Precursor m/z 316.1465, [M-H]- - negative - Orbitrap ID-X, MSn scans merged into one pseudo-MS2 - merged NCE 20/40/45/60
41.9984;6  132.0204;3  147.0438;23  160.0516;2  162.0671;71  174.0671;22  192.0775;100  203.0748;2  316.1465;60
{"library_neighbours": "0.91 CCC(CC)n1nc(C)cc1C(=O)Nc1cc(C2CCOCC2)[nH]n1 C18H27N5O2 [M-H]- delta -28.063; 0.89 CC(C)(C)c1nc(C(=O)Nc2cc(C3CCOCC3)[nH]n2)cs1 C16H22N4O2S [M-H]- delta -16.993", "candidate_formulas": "C17H20FN3O2 (-0.6 ppm), C8H22F2N7O2P (-0.9 ppm), C14H24ClF4N (+1.4 ppm); 15 CHNOPSFCl formulas within 5 ppm", "formula": "C17H20FN3O2", "precursor_ion": "C17H19FN3O2-", "diagnostic_ions": "41.9984 = cyanate", "smiles": "C1CC(c2cc(NC(=O)c3cc(C)c(F)c(C)c3)n[nH]2)CCO1"}
